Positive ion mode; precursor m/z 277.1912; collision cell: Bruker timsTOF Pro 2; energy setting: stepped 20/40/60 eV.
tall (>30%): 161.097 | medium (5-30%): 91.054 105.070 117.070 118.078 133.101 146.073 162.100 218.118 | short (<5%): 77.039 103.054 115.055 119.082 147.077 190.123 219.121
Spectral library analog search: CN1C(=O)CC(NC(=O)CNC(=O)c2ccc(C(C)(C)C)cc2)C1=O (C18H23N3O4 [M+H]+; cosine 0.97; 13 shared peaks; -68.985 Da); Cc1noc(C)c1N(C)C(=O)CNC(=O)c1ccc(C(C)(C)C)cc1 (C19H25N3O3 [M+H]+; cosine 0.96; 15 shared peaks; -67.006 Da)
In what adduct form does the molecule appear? [M+H]+
Which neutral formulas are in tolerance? C16H24N2O2 (+0.5 ppm), C9H24N8S (-2.0 ppm), C9H21FN8O (+6.1 ppm); 8 CHNOPSFCl formulas within 10 ppm
Composition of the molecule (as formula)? C16H24N2O2
Is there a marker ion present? 77.039 = phenyl
Compound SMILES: CCCNC(=O)CNC(=O)c1ccc(C(C)(C)C)cc1
